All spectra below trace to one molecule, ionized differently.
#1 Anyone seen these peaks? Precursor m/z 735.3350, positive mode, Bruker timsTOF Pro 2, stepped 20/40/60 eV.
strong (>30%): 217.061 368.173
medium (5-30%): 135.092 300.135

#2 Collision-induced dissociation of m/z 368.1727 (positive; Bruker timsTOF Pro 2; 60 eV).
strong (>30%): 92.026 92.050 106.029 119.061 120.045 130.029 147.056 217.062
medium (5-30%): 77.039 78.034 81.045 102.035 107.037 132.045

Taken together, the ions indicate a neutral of 367.1639 from 735.3350 as [2M+H]+; 367.1654 from 368.1727 as [M+H]+.
Molecular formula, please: C19H21N5O3
Interpreted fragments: from the [M+H]+ precursor, 217.062 C11H9N2O3+, 120.045 C7H6NO+, 119.061 C7H7N2+, 92.050 C6H6N+, 92.026 C4H2N3+
Candidate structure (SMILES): Cc1nc(COc2cccc(C(=O)N3CCCCC3c3cn[nH]c3)c2)no1
